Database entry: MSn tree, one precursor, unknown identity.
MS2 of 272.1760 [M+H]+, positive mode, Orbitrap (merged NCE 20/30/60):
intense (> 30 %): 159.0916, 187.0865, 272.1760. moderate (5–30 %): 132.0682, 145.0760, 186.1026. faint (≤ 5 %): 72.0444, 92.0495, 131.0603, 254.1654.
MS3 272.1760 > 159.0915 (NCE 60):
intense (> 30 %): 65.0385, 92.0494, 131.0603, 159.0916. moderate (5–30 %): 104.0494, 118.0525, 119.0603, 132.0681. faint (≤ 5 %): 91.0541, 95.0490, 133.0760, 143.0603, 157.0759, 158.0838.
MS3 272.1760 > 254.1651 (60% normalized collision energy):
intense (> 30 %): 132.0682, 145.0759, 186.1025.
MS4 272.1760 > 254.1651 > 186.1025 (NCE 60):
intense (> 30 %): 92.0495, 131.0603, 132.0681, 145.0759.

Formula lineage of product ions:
C16H22N3O+ -(C6H11NO)-> C10H11N2+
C16H22N3O+ -(H2O)-> C16H20N3+ -(C5H8)-> C11H12N3+
1. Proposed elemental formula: C16H21N3O
2. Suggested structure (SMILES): O=C(CCCc1nc2ccccc2[nH]1)NC1CCCC1
